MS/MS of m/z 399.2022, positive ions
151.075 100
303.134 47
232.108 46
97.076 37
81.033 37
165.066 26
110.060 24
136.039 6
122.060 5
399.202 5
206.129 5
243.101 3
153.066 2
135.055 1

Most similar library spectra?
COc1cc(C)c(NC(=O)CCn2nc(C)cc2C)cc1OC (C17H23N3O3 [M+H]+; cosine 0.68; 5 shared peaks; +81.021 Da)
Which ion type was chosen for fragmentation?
[M+H]+
Chemical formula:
C21H26N4O4
Annotated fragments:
303.134 C16H19N2O4+; 232.108 C12H14N3O2+; 165.066 C8H9N2O2+; 151.075 C9H11O2+; 136.039 C7H6NO2+; 110.060 C6H8NO+; 97.076 C5H9N2+; 81.033 C5H5O+
Identify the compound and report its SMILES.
C(NC(=O)NCc1ccc(OC)c(OC)c1)C(c1ccco1)n1nc(C)cc1C
Which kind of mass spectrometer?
Orbitrap ID-X
Which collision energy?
20% (normalized)
